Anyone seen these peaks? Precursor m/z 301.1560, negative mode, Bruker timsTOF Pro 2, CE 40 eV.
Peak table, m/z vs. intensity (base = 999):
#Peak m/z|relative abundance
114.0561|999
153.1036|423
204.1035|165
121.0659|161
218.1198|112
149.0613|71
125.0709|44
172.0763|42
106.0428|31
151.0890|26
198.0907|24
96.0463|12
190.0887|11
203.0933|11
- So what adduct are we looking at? [M-H]-
- MolecularFormula: C17H22N2O3
- Structure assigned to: N-cyclopropyl-1-(5-ethyl-2-hydroxybenzoyl)pyrrolidine-2-carboxamide
- In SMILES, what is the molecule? c1c(CC)ccc(O)c1C(=O)N1CCCC1C(=O)NC1CC1
